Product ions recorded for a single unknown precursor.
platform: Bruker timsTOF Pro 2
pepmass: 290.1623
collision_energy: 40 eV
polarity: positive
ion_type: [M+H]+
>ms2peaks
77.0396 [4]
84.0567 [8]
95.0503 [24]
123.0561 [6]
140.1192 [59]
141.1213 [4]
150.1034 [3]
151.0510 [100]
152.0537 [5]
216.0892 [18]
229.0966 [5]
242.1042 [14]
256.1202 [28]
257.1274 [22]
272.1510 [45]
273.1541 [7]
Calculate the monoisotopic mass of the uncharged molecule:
289.1539
Assign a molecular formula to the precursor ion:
C14H20N5O2+
Provide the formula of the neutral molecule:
C14H19N5O2
What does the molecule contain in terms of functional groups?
amide, pyrazole
SMILES:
Cc1n[nH]c(=O)c(C(=O)Nc2cc(C(C)(C)C)n[nH]2)c1C
